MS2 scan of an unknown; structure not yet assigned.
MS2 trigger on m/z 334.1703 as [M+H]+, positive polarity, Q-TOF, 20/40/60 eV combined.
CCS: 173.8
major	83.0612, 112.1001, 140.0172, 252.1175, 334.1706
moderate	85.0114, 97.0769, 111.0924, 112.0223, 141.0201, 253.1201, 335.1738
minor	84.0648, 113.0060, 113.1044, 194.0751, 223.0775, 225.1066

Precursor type [M+H]+; M(neutral) = 334.1703 - 1.0073 = 333.1630 Da.
Within 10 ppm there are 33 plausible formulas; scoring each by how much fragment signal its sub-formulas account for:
C13H24FN5O2S -1.4 ppm, 92%
C16H23N5OS +2.1 ppm, 93%
C14H28N3O2PS -2.9 ppm, 92%
Since C16H23N5OS explains more fragment intensity than any rival, it was chosen (+2.1 ppm, RDBE 8).
Sub-formulas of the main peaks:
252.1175 C12H18N3OS+, loss of C4H6N2
140.0172 C6H6NOS+, loss of C10H18N4
112.1001 C6H12N2+, loss of C10H12N3OS
111.0924 C6H11N2+, loss of C10H13N3OS
83.0612 C4H7N2+, loss of C12H17N3OS
Bond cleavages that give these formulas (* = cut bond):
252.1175 *C1CN(C(=O)c2scnc2CC)CCN1CC
140.0172 *C(=O)c1scnc1CC
112.1001 *C1CN(*)CCN1CC
111.0924 *C1CN(*)CCN1CC
The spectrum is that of 1-ethyl-4-(4-ethyl-1,3-thiazole-5-carbonyl)-2-(1-methyl-1H-imidazol-2-yl)piperazine, C16H23N5OS, SMILES n1csc(C(=O)N2CCN(CC)C(c3nccn3C)C2)c1CC.
